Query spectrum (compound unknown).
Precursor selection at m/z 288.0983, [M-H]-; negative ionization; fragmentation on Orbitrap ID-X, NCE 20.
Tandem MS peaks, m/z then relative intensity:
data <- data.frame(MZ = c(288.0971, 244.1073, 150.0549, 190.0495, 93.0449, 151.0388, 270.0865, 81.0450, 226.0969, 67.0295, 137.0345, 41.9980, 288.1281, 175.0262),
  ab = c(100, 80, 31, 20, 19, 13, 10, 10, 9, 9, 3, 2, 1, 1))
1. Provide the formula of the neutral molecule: C14H15N3O4
2. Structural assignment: COc1ccc(C(=O)NC(Cc2cnc[nH]2)C(=O)O)cc1
